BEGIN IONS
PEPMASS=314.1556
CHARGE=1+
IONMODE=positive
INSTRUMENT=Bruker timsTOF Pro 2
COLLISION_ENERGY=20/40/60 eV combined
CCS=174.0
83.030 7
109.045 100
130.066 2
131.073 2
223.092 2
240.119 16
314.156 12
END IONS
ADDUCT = [M+H]+
FORMULA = C19H20FNO2
SMILES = c12ccccc1CC(NCc1ccc(F)cc1)(C(=O)OCC)C2
